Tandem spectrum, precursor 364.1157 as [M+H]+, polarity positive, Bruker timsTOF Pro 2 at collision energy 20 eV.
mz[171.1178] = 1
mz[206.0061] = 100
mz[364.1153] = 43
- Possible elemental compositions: C14H14FN7O4 (-1.9 ppm), C17H21N3O2S2 (+2.5 ppm), C12H27FNO4PS2 (-5.2 ppm); 103 CHNOPSFCl formulas within 10 ppm
- Which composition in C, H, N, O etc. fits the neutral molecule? C17H21N3O2S2
- Parent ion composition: C17H22N3O2S2+
- Structure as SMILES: Cc1cc(C)cc(C2=CCN(c3nc(C)c(S(N)(=O)=O)s3)CC2)c1
